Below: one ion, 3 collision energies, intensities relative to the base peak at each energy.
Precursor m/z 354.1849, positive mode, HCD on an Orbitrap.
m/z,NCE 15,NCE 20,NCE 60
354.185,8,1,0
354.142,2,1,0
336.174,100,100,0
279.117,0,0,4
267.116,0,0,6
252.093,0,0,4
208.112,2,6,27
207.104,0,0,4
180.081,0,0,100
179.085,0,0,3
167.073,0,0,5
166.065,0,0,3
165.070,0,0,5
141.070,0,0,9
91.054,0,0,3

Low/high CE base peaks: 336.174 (C25H22N+) / 180.081 (C13H10N+).
{"adduct": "[M+H]+", "fragments": "336.174 C25H22N+, 208.112 C15H14N+, 180.081 C13H10N+", "formula": "C25H23NO", "smiles": "OC(c1ccc2ccccc2c1)(c1ccc2ccccc2c1)C1CCCN1", "name": "(R)-DI-2-NAPHTHYLPROLINOL"}
